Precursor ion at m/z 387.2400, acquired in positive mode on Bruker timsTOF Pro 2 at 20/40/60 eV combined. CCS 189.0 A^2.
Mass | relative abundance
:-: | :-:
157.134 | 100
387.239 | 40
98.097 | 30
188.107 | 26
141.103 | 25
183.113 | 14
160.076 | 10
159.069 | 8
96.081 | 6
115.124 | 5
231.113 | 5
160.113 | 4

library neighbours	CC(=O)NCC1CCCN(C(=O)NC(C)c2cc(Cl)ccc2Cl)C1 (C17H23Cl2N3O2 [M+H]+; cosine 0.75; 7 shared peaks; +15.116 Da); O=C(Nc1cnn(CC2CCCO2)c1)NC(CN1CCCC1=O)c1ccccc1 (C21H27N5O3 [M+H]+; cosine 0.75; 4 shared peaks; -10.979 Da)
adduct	[M+H]+
candidate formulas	C18H37ClF2N2S (-1.8 ppm), C20H38Cl2F2 (+2.2 ppm), C21H30N4O3 (+2.4 ppm), C16H31ClN8O (+4.6 ppm); 52 CHNOPSFCl formulas within 10 ppm
formula	C21H30N4O3
precursor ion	C21H31N4O3+
smiles	CCOc1cccc2[nH]cc(CCNC(=O)N3CCCC(CNC(C)=O)C3)c12
